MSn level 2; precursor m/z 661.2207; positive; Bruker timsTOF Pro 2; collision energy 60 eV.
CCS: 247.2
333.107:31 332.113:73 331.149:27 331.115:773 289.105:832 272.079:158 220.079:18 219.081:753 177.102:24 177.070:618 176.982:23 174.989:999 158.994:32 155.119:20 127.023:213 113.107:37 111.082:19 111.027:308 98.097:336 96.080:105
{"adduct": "[2M+H]+", "neutral_mass": "330.1072", "formula": "C14H22N2O3S2", "fragments": "331.115 C14H23N2O3S2+, 174.989 C6H7O2S2+, 98.097 C6H12N+", "groups": "amide, sulfonamide, piperidine, thiophene", "smiles": "c1(C)cc(S(=O)(=O)NCC2CCN(C(C)=O)CC2)sc1C"}
